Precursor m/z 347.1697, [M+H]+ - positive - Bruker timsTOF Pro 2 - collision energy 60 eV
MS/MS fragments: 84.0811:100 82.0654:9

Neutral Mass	346.1617
Formula	C15H21F3N4O2
Precursor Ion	C15H22F3N4O2+
Fragments	84.0811 C5H10N+, 82.0654 C5H8N+
Rdbe	6
Groups	amide; tertiary amine; piperidine; pyrrolidine; trifluoromethyl
Smiles	CN1CCCC1C(=O)N1CCCCC1c1nnc(CC(F)(F)F)o1
